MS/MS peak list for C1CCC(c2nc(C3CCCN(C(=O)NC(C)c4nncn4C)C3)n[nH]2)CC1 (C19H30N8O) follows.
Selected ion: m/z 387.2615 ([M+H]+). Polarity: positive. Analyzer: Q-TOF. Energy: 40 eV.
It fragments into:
strong (>30%): 235.1919 153.0777 110.0716
medium (5-30%): 261.1706 206.1649
weak (<5%): 233.1758 204.1506
CCS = 192.3
